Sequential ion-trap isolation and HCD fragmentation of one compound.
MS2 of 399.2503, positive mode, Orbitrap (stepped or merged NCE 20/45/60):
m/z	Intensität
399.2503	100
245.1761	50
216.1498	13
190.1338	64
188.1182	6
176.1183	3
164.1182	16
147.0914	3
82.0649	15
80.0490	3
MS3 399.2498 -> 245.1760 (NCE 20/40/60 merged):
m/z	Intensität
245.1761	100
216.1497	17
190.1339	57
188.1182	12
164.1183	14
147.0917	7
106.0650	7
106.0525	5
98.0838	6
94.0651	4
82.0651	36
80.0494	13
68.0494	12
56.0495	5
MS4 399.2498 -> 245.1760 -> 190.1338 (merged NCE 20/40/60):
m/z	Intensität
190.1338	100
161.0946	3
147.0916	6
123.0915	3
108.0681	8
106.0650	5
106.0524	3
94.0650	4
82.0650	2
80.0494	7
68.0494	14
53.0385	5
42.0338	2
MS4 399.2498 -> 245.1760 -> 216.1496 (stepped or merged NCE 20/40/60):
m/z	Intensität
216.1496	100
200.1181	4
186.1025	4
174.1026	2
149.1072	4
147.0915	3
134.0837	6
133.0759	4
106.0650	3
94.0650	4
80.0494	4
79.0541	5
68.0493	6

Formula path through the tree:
C21H31N6O2+ -(C7H10N2O2)-> C14H21N4+ -(C3H5N)-> C11H16N3+
C21H31N6O2+ -(C7H10N2O2)-> C14H21N4+ -(CH3N)-> C13H18N3+
{"adduct": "[M+H]+", "formula": "C21H30N6O2", "smiles": "Cc1nc(C2CC2)nc(N2CCN(Cc3nnc(C4CCOCC4)o3)CC2)c1C", "name": "2-cyclopropyl-4,5-dimethyl-6-(4-{[5-(oxan-4-yl)-1,3,4-oxadiazol-2-yl]methyl}piperazin-1-yl)pyrimidine"}
